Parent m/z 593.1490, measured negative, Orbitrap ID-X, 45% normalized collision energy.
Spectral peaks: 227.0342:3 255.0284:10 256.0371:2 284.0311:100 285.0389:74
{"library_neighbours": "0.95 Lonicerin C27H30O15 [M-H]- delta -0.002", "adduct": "[M-H]-", "formula": "C27H30O15", "fragments": "285.0389 C15H9O6-, 284.0311 C15H8O6-, 255.0284 C14H7O5-"}
